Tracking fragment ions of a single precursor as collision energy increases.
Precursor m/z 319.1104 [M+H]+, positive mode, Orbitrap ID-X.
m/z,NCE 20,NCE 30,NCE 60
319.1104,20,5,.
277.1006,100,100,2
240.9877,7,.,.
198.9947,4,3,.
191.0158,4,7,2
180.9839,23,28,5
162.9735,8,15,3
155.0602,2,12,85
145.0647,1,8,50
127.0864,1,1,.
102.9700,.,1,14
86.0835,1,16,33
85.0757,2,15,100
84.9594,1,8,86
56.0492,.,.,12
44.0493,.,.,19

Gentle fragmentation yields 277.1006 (C14H17N2O2S+) as the main ion, while stronger fragmentation makes 85.0757 (C4H9N2+) the main ion.
{"fragments": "277.1006 C14H17N2O2S+, 86.0835 C4H10N2+, 85.0757 C4H9N2+, 56.0492 C3H6N+, 44.0493 C2H6N+", "formula": "C16H18N2O3S", "smiles": "C1CN(C(C)=O)CCN1S(=O)(=O)c1cccc2ccccc12"}
